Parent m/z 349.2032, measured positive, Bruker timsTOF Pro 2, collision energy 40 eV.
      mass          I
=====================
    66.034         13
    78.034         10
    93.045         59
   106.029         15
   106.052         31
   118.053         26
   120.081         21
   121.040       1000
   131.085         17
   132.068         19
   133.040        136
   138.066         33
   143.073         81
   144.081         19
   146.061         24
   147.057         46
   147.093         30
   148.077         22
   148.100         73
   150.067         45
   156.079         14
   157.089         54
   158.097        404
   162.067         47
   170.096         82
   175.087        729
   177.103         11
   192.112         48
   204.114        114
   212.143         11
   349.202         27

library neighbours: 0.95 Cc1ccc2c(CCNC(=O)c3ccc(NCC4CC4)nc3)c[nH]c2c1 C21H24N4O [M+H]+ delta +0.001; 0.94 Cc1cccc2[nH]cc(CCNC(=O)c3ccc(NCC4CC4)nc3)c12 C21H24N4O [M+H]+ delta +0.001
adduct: [M+H]+
formula: C21H24N4O
fragments: 204.114 C11H14N3O+; 175.087 C10H11N2O+; 158.097 C11H12N+; 148.100 C9H12N2+; 143.073 C10H9N+; 133.040 C7H5N2O+; 121.040 C6H5N2O+; 93.045 C5H5N2+
smiles: Cc1ccc2[nH]cc(CCNC(=O)c3ccc(NCC4CC4)nc3)c2c1
